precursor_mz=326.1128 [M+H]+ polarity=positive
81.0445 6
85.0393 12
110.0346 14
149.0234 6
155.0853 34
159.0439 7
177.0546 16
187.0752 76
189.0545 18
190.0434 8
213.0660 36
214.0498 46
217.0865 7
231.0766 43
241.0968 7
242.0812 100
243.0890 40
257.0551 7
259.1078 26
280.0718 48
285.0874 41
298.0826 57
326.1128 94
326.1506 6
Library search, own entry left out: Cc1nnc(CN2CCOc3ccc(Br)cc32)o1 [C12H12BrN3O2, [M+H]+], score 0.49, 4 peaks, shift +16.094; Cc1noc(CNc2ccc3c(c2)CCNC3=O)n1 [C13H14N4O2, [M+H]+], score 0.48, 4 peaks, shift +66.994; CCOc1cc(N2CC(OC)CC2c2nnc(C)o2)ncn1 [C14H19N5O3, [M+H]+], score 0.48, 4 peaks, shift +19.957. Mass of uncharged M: 325.1063. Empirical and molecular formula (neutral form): C17H15N3O4. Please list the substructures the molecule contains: ester, amide, nitrile, benzene ring, furan. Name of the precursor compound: ethyl 4-(5-{(E)-[2-(cyanoacetyl)hydrazinylidene]methyl}furan-2-yl)benzoate. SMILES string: CCOC(=O)c1ccc(-c2ccc(C=NNC(=O)CC#N)o2)cc1. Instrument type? Orbitrap ID-X. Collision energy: NCE 30%.
